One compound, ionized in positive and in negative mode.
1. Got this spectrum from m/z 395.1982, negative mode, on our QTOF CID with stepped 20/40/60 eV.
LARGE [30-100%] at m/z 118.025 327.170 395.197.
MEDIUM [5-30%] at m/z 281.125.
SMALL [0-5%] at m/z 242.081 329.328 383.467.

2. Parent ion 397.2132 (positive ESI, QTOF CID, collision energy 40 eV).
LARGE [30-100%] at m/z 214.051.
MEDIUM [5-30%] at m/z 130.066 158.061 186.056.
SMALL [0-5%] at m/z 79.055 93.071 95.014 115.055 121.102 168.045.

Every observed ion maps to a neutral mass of 396.2055 from 395.1982 as [M-H]-, 396.2059 from 397.2132 as [M+H]+.
Give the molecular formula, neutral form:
C23H28N2O4
Which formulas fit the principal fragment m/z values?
from the [M+H]+ precursor, 214.051 C12H8NO3+; 186.056 C11H8NO2+; 158.061 C10H8NO+; 130.066 C9H8N+; 121.102 C9H13+
Library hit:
N-[3-({3-ethoxyspiro[3.5]nonan-1-yl}carbamoyl)phenyl]furan-2-carboxamide
Structure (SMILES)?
c1(C(=O)NC2CC(OCC)C23CCCCC3)cccc(NC(=O)c2ccco2)c1
